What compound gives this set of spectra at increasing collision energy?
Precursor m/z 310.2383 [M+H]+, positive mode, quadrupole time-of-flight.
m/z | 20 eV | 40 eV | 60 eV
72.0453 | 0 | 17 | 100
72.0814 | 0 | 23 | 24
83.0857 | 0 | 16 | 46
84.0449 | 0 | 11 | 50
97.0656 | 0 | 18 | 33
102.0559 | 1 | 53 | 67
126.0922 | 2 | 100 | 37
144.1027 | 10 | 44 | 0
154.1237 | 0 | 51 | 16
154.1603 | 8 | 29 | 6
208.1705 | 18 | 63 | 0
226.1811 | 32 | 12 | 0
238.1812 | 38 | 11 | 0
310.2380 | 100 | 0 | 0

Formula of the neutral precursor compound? C18H31NO3. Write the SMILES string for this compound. O=C(CCOC1CCOCC1)N(CC1CC1)C1CCCCC1.
